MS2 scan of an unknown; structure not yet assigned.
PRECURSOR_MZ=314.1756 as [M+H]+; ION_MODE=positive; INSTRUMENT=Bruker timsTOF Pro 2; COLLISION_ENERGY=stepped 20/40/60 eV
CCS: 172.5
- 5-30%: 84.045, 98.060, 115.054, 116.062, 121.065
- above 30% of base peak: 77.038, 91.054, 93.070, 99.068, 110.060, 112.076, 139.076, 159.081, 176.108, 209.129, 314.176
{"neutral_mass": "313.1678", "formula": "C19H23NO3", "groups": "amide; benzene ring; alkyne", "smiles": "C#CCOc1ccc(CCNC(=O)C2CC23CCOCC3)cc1"}
